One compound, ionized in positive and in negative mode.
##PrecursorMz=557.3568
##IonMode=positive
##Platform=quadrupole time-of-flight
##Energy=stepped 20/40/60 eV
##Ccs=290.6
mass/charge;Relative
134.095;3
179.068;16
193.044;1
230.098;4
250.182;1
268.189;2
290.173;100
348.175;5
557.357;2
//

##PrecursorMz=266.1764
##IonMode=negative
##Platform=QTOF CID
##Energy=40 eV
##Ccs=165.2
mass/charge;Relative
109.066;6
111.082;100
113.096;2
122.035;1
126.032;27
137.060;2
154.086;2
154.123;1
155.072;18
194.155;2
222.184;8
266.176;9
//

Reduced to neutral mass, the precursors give 267.1838 from 557.3568 as [2M+Na]+, 267.1837 from 266.1764 as [M-H]-.
Molecular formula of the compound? C15H25NO3
Major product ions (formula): from the [2M+Na]+ precursor, 290.173 C15H25NNaO3+, 179.068 C8H12NaO3+
Propose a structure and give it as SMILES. CCC(CC)(CC(=O)N1CCC2CCCC21)C(=O)O
